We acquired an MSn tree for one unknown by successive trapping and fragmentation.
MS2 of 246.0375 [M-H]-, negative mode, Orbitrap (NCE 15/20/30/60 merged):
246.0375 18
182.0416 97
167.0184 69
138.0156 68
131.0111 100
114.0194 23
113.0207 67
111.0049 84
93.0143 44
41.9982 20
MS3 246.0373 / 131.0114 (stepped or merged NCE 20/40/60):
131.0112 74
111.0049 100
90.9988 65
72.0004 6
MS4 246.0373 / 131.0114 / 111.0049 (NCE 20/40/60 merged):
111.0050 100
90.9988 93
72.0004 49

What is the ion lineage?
C10H7F3NO3-, minus C4H5NO3 gives C6H2F3-, minus FH gives C6HF2-
{"formula": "C10H8F3NO3", "smiles": "CC(NC(=O)c1ccc(F)c(F)c1F)C(=O)O"}
